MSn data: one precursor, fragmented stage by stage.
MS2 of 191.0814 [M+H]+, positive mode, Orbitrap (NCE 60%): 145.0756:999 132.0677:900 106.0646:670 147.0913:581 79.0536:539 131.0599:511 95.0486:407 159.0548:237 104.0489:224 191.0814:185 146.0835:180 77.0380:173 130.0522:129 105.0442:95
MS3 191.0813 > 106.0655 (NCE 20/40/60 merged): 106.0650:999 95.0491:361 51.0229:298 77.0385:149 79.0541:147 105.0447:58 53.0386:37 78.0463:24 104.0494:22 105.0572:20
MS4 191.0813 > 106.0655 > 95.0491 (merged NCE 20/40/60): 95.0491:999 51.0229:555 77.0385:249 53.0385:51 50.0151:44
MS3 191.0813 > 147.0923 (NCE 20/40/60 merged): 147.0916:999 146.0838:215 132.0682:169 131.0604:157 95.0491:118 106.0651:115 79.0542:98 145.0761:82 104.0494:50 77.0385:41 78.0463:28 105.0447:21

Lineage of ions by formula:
C10H11N2O2+ -(CO2)-> C9H11N2+
Q: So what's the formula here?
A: C10H10N2O2
Q: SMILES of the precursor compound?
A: Cc1nc2ccc(C(=O)O)cc2n1C
